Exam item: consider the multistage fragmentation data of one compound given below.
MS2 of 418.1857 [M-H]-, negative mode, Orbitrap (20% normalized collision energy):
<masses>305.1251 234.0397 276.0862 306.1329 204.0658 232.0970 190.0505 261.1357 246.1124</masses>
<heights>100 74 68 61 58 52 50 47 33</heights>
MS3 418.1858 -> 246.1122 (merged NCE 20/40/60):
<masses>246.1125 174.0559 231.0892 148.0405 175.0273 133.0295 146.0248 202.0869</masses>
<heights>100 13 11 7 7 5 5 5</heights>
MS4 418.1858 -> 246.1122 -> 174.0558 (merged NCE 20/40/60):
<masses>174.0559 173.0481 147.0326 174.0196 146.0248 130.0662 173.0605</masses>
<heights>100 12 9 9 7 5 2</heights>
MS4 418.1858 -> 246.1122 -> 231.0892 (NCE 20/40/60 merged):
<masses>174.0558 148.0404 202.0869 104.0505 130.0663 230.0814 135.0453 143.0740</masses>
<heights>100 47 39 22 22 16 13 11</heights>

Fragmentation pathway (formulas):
C22H28NO7- -(C8H12O4)-> C14H16NO3- -(C4H8O)-> C10H8NO2-
C22H28NO7- -(C8H12O4)-> C14H16NO3- -(CH3)-> C13H13NO3-
{"formula": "C22H29NO7", "class": "Carboxylic acids and derivatives / Amino acids, peptides, and analogues", "smiles": "CCC(C)C(C(=O)O)N1Cc2c(OCC=C(C)C)c(C)c(OC)c(C(=O)O)c2C1=O"}
